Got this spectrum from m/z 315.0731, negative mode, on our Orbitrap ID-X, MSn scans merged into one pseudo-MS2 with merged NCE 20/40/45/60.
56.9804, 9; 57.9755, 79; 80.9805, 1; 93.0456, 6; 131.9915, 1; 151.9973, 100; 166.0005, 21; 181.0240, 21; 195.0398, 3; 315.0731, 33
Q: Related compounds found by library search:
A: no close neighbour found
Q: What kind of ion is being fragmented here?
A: [M-H]-
Q: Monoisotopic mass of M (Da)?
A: 316.0794
Q: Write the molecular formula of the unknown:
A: C15H13FN4OS
Q: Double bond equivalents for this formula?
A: 11
Q: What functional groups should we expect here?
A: amide; benzene ring; pyridine; thiazole; aryl fluoride
Q: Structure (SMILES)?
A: CN(CC(=O)Nc1cccnc1)c1nc2c(F)cccc2s1
